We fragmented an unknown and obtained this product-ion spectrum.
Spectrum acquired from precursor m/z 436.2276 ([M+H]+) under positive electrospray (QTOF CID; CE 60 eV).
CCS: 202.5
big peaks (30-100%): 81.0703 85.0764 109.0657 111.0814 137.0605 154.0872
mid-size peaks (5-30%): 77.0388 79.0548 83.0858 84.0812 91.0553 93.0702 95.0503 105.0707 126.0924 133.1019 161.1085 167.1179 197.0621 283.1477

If [M+H]+ is correct, the neutral compound is 436.2276 - 1.0073 = 435.2203 Da.
Formula: C22H33N3O4S, +2.6 ppm, RDBE 8 (one of 108 candidates at 10 ppm).
Going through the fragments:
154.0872 C8H12NO2+, loss of C14H22N2O2S
111.0814 C7H11O+, loss of C15H23N3O3S
109.0657 C7H9O+, loss of C15H25N3O3S
85.0764 C4H9N2+, loss of C18H25NO4S
81.0703 C6H9+, loss of C16H25N3O4S
Formula C22H33N3O4S - structure C1CN(S(=O)(=O)c2ccc(C(C)CC)cc2)CCN1C(=O)CCC1(C)CCC(=O)N1.
FYI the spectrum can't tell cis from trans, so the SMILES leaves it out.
